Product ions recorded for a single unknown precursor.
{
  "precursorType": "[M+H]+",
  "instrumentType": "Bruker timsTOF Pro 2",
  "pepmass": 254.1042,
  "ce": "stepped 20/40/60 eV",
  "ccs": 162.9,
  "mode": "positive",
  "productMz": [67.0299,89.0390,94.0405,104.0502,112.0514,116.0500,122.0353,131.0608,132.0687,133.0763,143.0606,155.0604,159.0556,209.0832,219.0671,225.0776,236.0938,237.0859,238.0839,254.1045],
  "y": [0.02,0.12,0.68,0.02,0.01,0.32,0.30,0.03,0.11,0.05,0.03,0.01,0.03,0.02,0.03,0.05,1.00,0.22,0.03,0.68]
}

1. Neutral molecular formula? C13H11N5O
2. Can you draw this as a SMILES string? Nc1nccnc1C(=O)Nc1ccc2[nH]ccc2c1
3. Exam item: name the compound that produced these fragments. 3-amino-N-(1H-indol-5-yl)pyrazine-2-carboxamide
